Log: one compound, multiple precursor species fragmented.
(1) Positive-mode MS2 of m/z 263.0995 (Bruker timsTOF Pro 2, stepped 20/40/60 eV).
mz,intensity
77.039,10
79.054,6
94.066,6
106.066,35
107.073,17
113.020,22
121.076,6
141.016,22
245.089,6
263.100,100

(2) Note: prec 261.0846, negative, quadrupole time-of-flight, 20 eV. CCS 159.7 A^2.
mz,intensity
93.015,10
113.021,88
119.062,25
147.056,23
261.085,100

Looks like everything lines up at 262.0922 from 263.0995 as [M+H]+; 262.0919 from 261.0846 as [M-H]- neutral.
{"formula": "C14H12F2N2O", "fragments": "from the [M+H]+ precursor, 141.016 C7H3F2O+; 113.020 C6H3F2+; 107.073 C7H9N+; 106.066 C7H8N+; 77.039 C6H5+", "smiles": "c1cc(C)ncc1CNC(=O)c1cc(F)cc(F)c1"}
